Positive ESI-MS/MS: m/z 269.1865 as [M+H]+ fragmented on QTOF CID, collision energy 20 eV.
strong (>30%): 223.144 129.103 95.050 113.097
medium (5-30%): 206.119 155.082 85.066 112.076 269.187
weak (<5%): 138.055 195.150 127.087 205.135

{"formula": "C14H24N2O3", "groups": "amide; pyrrolidine", "smiles": "CCOC1(C(=O)N2CC(C)C(C(N)=O)C2)CCCC1"}
